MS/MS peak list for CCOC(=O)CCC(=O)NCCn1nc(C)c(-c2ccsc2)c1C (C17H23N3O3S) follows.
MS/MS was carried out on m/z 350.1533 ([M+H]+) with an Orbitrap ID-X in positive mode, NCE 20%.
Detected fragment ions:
big peaks at m/z 172.097 [C8H14NO3+] 350.153 [C17H24N3O3S+].
mid-size peaks at m/z 126.055 [C6H8NO2+] 304.112 [C15H18N3O2S+] 332.143 [C17H22N3O2S+].
small peaks at m/z 179.064 [C9H11N2S+] 205.080 [C11H13N2S+] 222.106 [C11H16N3S+].
